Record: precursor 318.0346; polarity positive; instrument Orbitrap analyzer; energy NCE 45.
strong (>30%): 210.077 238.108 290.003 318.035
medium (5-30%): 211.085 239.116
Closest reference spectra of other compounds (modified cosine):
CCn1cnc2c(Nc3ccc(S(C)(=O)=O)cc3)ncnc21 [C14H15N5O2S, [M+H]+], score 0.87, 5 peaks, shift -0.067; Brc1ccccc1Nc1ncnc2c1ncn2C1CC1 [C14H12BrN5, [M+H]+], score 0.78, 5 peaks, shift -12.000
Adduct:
[M+H]+
Q: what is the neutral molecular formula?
C13H12BrN5
Write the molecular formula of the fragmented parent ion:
C13H13BrN5+
Putative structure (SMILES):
c1c(Br)cccc1Nc1ncnc2c1ncn2CC
Name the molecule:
N-(3-bromophenyl)-9-ethyl-9H-purin-6-amine
